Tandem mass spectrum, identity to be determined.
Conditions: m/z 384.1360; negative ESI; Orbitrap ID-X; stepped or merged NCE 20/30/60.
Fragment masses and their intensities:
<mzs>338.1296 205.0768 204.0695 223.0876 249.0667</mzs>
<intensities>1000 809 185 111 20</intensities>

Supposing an [M+HCOO]- ion, M works out to 384.1360 - 44.9982 = 339.1378 Da.
For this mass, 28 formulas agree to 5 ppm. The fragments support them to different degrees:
C11H19F6N3O2 -1.0 ppm, 100%
C19H18FN3O2 -1.5 ppm, 100%
C22H17N3O +1.9 ppm, 100%
Candidate C22H17N3O preferred (+1.9 ppm, RDBE 16); candidates such as C11H19F6N3O2 achieve the same coverage only with more heteroatom kinds.
Fragment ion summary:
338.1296 C22H16N3O-, loss of formic acid from the adduct (CH2O2)
205.0768 C14H9N2-, loss of C9H9NO3
204.0695 C14H8N2-, loss of C9H10NO3
Possible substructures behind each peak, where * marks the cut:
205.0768 *c1cc(-c2ccncc2)nc2ccccc12
204.0695 *c1cc(-c2ccncc2)nc2ccccc12
These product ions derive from Cc1cccc(NC(=O)c2cc(-c3ccncc3)nc3ccccc23)c1, molecular formula C22H17N3O.
